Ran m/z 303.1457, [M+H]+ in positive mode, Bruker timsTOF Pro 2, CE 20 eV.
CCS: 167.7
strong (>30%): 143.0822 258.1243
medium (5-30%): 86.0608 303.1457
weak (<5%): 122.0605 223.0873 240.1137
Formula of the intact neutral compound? C15H18N4O3. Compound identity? (2S,4R)-1-{2-[(2-cyanophenyl)carbamoyl]ethyl}-4-hydroxypyrrolidine-2-carboxamide. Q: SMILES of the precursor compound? N#Cc1ccccc1NC(=O)CCN1CC(O)CC1C(N)=O.
